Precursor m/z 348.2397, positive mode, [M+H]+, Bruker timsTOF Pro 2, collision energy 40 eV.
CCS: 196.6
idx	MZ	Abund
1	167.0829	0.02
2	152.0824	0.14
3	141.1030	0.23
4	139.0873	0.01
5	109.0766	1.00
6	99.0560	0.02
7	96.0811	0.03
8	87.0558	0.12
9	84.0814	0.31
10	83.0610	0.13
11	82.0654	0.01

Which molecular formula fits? C18H29N5O2
Does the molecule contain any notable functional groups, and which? lactam, urea, pyrazole
Which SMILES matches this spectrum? Cc1nn(C(C)(C)C)cc1C(C)NC(=O)N1CC(=O)N(CC2CC2)C1
